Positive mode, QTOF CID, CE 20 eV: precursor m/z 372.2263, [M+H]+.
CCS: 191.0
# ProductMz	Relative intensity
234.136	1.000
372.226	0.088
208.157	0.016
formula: C17H25N9O
fragments: 234.136 C11H16N5O+
smiles: CNc1cc(N2CCCC2CNC(=O)NCCNc2cnccn2)ncn1
name: 3-({1-[6-(methylamino)pyrimidin-4-yl]pyrrolidin-2-yl}methyl)-1-{2-[(pyrazin-2-yl)amino]ethyl}urea
